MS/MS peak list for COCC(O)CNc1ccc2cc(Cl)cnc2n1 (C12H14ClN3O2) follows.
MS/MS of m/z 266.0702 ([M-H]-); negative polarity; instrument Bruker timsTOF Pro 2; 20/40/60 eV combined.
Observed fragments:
129.045; 26 <C8H5N2-> | 156.057; 8 <C9H6N3-> | 163.007; 2 <C8H4ClN2-> | 165.022; 11 <C8H6ClN2-> | 178.018; 11 <C8H5ClN3-> | 192.034; 100 <C9H7ClN3-> | 266.070; 47 <C12H13ClN3O2->
Collision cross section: 160.2
